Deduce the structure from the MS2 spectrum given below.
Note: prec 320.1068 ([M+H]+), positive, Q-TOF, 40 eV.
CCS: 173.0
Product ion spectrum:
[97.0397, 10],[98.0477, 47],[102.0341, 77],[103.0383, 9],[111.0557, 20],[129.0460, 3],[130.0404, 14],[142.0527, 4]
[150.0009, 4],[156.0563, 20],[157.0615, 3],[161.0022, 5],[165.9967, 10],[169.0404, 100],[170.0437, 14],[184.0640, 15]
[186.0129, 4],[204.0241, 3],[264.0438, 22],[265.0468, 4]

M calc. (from [M+H]+): 320.1068 - 1.0073 = 319.0995 Da
60 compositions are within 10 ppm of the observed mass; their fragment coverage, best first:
C15H17N3O3S +1.4 ppm, 95%
C9H18N7O2PS +4.7 ppm, 92%
C13H11F2N7O +0.7 ppm, 91%
C10H12F3N7O2 -2.9 ppm, 91%
C15H15ClFN5 -1.5 ppm, 90%
Given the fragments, C15H17N3O3S is the most plausible formula (+1.4 ppm; RDBE 9).
How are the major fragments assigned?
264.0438 C11H10N3O3S+, loss of butene (C4H8)
204.0241 C9H6N3OS+, loss of C6H12O2
165.9967 C7H4NO2S+, loss of C8H14N2O
161.0022 C4H5N2O3S+, loss of C11H13N
150.0009 C7H4NOS+, loss of C8H14N2O2
111.0557 C5H7N2O+, loss of C10H11NO2S
102.0341 C7H4N+, loss of C8H14N2O3S
98.0477 C4H6N2O+, loss of C11H12NO2S
97.0397 C4H5N2O+, loss of C11H13NO2S
Putative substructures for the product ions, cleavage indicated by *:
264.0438 *N(c1cc(C)on1)S(=O)(=O)c1cccc(C#N)c1
165.9967 *S(=O)(=O)c1cccc(C#N)c1
161.0022 *N(c1cc(C)on1)S(*)(=O)=O
111.0557 *CN(*)c1cc(C)on1
So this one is 3-cyano-N-(5-methyl-1,2-oxazol-3-yl)-N-(2-methylpropyl)benzene-1-sulfonamide, C15H17N3O3S, with SMILES Cc1cc(N(CC(C)C)S(=O)(=O)c2cccc(C#N)c2)no1.
